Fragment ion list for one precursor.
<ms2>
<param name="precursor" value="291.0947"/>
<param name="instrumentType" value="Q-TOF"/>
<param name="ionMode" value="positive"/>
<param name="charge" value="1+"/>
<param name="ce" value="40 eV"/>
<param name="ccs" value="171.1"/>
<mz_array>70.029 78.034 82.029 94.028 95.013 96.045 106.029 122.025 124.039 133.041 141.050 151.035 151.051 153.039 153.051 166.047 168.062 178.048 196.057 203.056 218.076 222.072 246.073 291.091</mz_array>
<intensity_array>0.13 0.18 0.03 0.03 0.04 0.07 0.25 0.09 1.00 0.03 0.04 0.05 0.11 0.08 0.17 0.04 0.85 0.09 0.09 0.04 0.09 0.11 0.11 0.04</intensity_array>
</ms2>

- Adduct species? [M+H]+
- Calc. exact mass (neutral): 290.0867
- Write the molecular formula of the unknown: C15H12F2N2O2
- SMILES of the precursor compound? O=C(c1ccc(O)nc1)N1CCc2c(F)ccc(F)c2C1
